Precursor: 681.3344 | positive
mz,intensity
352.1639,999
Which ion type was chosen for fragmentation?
[2M+Na]+
Best-fit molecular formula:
C18H23N3O3
Precursor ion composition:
C36H46N6NaO6+
Which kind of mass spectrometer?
Bruker timsTOF Pro 2
Which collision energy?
20/40/60 eV combined
Collision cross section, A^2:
245.6
